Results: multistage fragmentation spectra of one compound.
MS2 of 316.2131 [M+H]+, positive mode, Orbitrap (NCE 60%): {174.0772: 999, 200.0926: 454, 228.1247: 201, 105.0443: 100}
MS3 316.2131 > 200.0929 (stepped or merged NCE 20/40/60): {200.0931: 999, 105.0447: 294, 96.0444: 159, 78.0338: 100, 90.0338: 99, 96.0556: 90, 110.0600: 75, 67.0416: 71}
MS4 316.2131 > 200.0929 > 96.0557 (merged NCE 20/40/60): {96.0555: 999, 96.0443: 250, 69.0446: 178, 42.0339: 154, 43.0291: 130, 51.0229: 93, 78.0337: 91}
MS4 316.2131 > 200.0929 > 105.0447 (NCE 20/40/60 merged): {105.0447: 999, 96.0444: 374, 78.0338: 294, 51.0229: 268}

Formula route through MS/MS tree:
C17H26N5O+ -(C7H16O)-> C10H10N5+ -(C4H5N3)-> C6H5N2+
formula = C17H25N5O
smiles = COC1CCN(c2nnc(-c3ccccn3)n2CC(C)C)CC1
